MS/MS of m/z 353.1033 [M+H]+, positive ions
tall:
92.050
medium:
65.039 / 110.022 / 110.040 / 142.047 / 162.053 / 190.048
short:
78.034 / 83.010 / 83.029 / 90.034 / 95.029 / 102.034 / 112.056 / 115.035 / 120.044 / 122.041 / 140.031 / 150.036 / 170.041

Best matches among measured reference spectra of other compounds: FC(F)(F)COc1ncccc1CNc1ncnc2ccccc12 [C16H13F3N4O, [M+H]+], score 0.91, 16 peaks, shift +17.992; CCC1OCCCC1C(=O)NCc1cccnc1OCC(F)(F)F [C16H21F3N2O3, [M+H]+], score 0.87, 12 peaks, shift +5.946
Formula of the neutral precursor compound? C16H12F4N4O
Fragment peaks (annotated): 190.048 C8H7F3NO+; 162.053 C7H7F3N+; 142.047 C7H6F2N+; 92.050 C6H6N+
Structure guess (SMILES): Fc1ccc2c(NCc3cccnc3OCC(F)(F)F)ncnc2c1
Instrument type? Bruker timsTOF Pro 2
Which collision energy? 60 eV
CCS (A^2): 171.8
